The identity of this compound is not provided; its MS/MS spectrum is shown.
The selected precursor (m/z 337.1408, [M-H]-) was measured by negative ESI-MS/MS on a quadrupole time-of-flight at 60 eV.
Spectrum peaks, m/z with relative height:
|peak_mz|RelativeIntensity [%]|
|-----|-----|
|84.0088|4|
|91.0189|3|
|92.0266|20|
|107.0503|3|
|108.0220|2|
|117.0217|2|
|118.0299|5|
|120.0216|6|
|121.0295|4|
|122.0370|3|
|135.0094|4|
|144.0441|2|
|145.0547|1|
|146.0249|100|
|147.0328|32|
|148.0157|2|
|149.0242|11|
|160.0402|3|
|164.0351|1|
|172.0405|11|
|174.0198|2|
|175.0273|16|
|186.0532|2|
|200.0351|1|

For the [M-H]- case the neutral comes to 337.1408 + 1.0073 = 338.1481 Da.
Formula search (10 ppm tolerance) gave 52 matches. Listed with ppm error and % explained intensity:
C16H22N2O6 +0.9 ppm, 96%
C17H18N6O2 -3.1 ppm, 84%
C9H20ClFN10O -3.9 ppm, 88%
C17H23FN2O2S +4.9 ppm, 83%
C14H19FN6O3 -6.5 ppm, 97%
Coverage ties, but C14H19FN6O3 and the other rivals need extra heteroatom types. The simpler C16H22N2O6 is right (+0.9 ppm; RDBE 7).
Which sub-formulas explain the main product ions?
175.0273 C9H5NO3-, loss of C7H16NO3
172.0405 C10H6NO2-, loss of C6H15NO4
149.0242 C8H5O3-, loss of C8H16N2O3
147.0328 C8H5NO2-, loss of C8H16NO4
146.0249 C8H4NO2-, loss of C8H17NO4
120.0216 C7H4O2-, loss of C9H17N2O4
92.0266 C6H4O-, loss of C10H17N2O5
All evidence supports C16H22N2O6 with the connectivity COc1ccc(C(=O)N2CC(O)C(N(C)CC(=O)O)C2)c(OC)c1.
